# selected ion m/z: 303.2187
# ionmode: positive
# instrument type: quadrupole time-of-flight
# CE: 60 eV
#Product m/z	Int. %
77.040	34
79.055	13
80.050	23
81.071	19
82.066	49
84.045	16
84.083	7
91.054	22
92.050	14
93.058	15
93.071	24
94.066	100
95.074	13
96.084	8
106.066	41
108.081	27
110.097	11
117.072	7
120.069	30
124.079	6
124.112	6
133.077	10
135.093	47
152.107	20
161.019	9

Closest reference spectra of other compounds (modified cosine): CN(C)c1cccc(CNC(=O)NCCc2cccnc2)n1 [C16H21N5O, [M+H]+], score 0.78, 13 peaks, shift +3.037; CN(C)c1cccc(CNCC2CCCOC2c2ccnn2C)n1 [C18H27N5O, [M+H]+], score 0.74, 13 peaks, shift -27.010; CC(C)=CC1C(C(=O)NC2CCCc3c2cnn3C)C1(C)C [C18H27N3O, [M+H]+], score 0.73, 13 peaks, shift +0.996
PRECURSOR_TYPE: [M+H]+
Possible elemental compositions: C17H26N4O (+2.5 ppm), C16H31ClN2O (-3.5 ppm), C12H26F4N4 (+6.8 ppm), C14H30N4OS (-8.6 ppm); 9 CHNOPSFCl formulas within 10 ppm
Formula: C17H26N4O
Compound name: (1R,2S)-N-{[6-(dimethylamino)pyridin-2-yl]methyl}-2-(piperidin-4-yl)cyclopropane-1-carboxamide
Structure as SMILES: c1ccc(N(C)C)nc1CNC(=O)C1CC1C1CCNCC1
